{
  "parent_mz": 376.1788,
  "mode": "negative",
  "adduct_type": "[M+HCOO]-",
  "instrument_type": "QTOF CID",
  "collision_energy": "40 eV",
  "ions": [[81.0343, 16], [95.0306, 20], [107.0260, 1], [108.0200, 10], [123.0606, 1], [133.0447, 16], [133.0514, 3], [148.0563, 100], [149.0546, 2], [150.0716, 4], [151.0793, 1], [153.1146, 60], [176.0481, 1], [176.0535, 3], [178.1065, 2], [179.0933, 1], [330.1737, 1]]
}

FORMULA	C17H22FN5O
SMILES	CN(C)CCn1cc(NC(=O)NC2CCc3cc(F)ccc32)cn1
NAME	3-{1-[2-(dimethylamino)ethyl]-1H-pyrazol-4-yl}-1-(5-fluoro-2,3-dihydro-1H-inden-1-yl)urea
